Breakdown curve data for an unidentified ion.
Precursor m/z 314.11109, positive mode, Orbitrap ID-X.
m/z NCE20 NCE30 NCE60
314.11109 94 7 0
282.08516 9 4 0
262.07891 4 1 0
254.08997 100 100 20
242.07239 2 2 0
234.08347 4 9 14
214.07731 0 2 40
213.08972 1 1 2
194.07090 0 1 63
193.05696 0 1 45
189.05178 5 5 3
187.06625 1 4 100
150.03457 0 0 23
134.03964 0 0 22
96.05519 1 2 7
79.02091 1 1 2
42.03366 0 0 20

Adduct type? [M+H]+
Exercise: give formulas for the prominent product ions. 254.08997 C12H11F3N3+, 234.08347 C12H10F2N3+, 194.07090 C12H8N3+, 42.03366 C2H4N+
Suggest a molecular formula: C14H14F3N3O2
Can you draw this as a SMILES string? COC(C(=O)Nc1cnn(C)c1)c1ccccc1C(F)(F)F
